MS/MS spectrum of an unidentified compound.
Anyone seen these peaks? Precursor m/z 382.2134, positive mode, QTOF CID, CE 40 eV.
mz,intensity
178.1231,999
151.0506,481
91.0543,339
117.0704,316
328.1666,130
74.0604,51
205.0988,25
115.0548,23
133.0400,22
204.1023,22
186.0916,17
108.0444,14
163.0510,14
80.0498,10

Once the [M+H]+ adduct is accounted for, M = 382.2134 - 1.0073 = 381.2061 Da.
There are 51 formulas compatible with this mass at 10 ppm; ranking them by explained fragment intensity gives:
C22H27N3O3 +2.3 ppm, 99%
C19H28FN3O4 -0.7 ppm, 95%
C16H28N7O2P +5.0 ppm, 94%
C15H24FN9O2 +6.4 ppm, 94%
In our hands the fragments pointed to C22H27N3O3: +2.3 ppm, RDBE 11.
Working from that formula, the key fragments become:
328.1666 C18H22N3O3+, loss of C4H6
178.1231 C11H16NO+, loss of C11H12N2O2
151.0506 C7H7N2O2+, loss of C15H21NO
117.0704 C9H9+, loss of C13H19N3O3
91.0543 C7H7+, loss of C15H21N3O3; benzyl/tropylium
74.0604 C3H8NO+, loss of C19H20N2O2
Substructure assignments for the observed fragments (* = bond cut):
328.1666 *Oc1cc(CNC(=O)N2CCOC(Cc3ccccc3)C2)ccn1
178.1231 *N1CCOC(Cc2ccccc2)C1
151.0506 *Oc1cc(CNC(*)=O)ccn1
117.0704 *CC(*)Cc1ccccc1
The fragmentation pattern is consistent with O=C(NCc1ccnc(OCC2CC2)c1)N1CCOC(Cc2ccccc2)C1, formula C22H27N3O3.
